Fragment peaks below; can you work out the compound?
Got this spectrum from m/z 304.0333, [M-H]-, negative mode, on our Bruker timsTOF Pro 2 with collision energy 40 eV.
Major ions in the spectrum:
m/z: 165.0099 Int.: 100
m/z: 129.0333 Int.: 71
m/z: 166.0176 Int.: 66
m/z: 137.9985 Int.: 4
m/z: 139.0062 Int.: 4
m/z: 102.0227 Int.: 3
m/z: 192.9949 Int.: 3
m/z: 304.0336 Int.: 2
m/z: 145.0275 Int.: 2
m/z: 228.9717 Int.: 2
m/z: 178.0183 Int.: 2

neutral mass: 305.0401
precursor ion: C11H12ClFN3O2S-
fragments: 166.0176 C7H5ClN3-
formula: C11H13ClFN3O2S
rdbe: 6
groups: aniline nitrogen; sulfonamide; benzene ring; pyrazole; aryl chloride
smiles: O=S(=O)(CCCCF)Nc1ccc2[nH]ncc2c1Cl
